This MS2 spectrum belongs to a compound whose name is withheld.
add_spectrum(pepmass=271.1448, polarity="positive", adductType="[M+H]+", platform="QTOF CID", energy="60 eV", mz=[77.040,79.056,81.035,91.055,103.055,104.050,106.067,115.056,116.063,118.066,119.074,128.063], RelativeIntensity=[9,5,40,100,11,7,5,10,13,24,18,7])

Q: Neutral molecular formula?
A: C16H18N2O2
Q: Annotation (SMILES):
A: O=C(NCc1ccco1)NCC1(c2ccccc2)CC1
